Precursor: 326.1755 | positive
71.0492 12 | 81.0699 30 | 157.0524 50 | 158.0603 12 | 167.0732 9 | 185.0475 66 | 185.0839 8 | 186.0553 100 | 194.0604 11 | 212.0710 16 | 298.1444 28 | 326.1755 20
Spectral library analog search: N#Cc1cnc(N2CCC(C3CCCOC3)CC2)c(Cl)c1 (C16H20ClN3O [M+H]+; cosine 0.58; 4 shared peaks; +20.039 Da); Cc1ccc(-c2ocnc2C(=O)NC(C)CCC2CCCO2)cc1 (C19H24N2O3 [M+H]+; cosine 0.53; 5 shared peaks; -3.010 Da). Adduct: [M+H]+. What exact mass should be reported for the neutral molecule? 325.1678. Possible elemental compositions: C13H23N7OS (-0.8 ppm), C13H29ClN3O2P (-1.1 ppm), C20H23NO3 (+1.3 ppm), C14H24N5O2P (+4.5 ppm); 14 CHNOPSFCl formulas within 5 ppm. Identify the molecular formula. C20H23NO3. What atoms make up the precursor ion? C20H24NO3+. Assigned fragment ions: 298.1444 C18H20NO3+, 186.0553 C11H8NO2+, 185.0475 C11H7NO2+, 157.0524 C10H7NO+, 81.0699 C6H9+. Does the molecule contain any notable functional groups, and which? ketone, methoxy, benzene ring, pyridine. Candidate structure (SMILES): C1CC(C(=O)c2ccc3nc4c(cc3c2)CCCO4)CCC1OC. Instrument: Orbitrap ID-X. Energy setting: NCE 60%.
